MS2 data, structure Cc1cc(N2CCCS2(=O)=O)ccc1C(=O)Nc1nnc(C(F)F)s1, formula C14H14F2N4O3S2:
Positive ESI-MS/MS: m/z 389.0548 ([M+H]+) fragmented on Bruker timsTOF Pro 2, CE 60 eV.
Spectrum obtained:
249.9861  38
146.0737  346
110.0987  79
105.0700  1000
98.0973  220
91.0538  329
